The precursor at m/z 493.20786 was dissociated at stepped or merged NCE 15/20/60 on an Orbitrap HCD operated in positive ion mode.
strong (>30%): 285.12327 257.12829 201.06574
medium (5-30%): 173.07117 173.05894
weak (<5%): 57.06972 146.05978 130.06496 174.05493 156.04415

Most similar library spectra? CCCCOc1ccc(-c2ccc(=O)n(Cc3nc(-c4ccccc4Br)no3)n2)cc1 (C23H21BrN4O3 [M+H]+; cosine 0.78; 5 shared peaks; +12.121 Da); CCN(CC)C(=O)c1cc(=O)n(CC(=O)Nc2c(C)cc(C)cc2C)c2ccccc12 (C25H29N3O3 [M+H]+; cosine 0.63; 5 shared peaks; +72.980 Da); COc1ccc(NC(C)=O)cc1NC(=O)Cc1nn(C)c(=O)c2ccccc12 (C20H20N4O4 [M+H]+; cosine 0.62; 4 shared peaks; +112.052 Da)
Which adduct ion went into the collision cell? [M+H]+
Possible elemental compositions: C26H28N4O6 (-0.6 ppm), C34H30ClF (-2.9 ppm), C22H36O10S (-4.7 ppm); 149 CHNOPSFCl formulas within 5 ppm
Neutral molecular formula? C26H28N4O6
Which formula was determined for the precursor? C26H29N4O6+
What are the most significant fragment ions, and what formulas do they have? 257.12829 C15H17N2O2+, 201.06574 C11H9N2O2+, 173.07117 C10H9N2O+, 57.06972 C4H9+
Does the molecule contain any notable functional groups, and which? methoxy; benzene ring
Proper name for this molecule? 6-(4-BUTOXYPHENYL)-2-{[3-(3,4,5-TRIMETHOXYPHENYL)-1,2,4-OXADIAZOL-5-YL]METHYL}-2,3-DIHYDROPYRIDAZIN-3-ONE
Candidate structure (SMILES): CCCCOc1ccc(-c2ccc(=O)n(Cc3nc(-c4cc(OC)c(OC)c(OC)c4)no3)n2)cc1
